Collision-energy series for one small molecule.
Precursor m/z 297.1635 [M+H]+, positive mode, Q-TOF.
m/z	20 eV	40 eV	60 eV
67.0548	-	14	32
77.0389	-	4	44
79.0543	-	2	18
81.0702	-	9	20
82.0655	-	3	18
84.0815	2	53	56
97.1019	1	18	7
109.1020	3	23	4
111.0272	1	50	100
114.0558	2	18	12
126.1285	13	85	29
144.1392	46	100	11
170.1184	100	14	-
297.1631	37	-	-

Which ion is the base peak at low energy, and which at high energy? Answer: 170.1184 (C9H16NO2+) and 111.0272 (C6H7S+), respectively.
- Which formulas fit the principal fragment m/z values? 170.1184 C9H16NO2+, 144.1392 C8H18NO+, 126.1285 C8H16N+, 111.0272 C6H7S+, 109.1020 C8H13+, 97.1019 C7H13+, 84.0815 C5H10N+, 82.0655 C5H8N+
- Empirical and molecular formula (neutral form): C15H24N2O2S
- Report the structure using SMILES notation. C1CN(C(=O)NCCc2ccsc2)CCC1(CC)CO
- Can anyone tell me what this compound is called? 4-ethyl-4-(hydroxymethyl)-N-[2-(thiophen-3-yl)ethyl]piperidine-1-carboxamide
